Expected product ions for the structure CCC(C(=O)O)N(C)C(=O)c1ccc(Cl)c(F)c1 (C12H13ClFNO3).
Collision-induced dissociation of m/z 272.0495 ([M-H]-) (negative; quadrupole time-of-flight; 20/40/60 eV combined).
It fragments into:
mz,rel_int,Ion
272.049,0.24,C12H12ClFNO3-
228.060,0.16,C11H12ClFNO-
226.044,0.06,C11H10ClFNO-
208.053,0.10,C11H11ClNO-
200.065,0.04,C10H12ClFN-
192.083,0.33,C11H11FNO-
185.005,0.22,
172.077,0.28,C11H10NO-
128.991,1.00,C6H3ClF-
108.984,0.19,C6H2Cl-
CCS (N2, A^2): 221.8
